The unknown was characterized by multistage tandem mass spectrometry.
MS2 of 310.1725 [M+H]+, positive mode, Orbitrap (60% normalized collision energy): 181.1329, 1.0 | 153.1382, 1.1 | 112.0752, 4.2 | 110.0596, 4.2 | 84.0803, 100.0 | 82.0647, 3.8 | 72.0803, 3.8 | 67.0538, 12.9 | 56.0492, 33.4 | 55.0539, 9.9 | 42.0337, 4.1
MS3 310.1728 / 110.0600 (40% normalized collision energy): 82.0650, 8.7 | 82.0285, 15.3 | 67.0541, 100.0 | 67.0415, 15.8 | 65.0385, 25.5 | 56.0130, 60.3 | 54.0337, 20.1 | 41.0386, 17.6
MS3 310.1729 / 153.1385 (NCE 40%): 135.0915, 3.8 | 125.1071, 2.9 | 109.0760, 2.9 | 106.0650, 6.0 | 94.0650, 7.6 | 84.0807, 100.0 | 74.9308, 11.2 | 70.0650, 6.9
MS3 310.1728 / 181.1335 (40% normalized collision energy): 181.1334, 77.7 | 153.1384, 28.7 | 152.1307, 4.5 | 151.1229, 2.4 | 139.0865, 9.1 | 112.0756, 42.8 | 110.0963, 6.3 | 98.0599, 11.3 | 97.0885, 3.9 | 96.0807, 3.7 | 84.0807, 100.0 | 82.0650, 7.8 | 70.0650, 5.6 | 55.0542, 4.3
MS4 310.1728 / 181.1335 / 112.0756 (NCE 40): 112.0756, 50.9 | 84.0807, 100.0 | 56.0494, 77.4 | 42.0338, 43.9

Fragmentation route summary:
C16H22F2N3O+, minus C10H14F2N2 gives C6H8NO+
C16H22F2N3O+, minus C7H5F2NO gives C9H17N2+
C16H22F2N3O+, minus C6H5F2N gives C10H17N2O+, minus C4H7N gives C6H10NO+
1. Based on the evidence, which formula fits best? C16H21F2N3O
2. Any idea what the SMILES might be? O=C(Nc1cc(F)ccc1F)N1CCCC(N2CCCC2)C1
